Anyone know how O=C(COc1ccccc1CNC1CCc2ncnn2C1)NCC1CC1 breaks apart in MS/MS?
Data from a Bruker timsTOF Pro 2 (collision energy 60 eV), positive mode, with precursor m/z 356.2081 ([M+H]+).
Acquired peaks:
strong (>30%): 91.055 [C7H7+] 107.050 [C7H7O+]
medium (5-30%): 77.039 [C6H5+] 79.055 [C6H7+] 116.050 [C8H6N+] 118.066 [C8H8N+] 119.050 [C8H7O+] 135.045 [C8H7O2+] 146.061 [C9H8NO+] 164.071 [C9H10NO2+]
weak (<5%): 103.055 [C8H7+] 109.066 [C7H9O+] 112.077 [C6H10NO+] 118.042 [C6H4N3+] 122.060 [C7H8NO+] 147.045 [C9H7O2+]
Collision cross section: 184.2
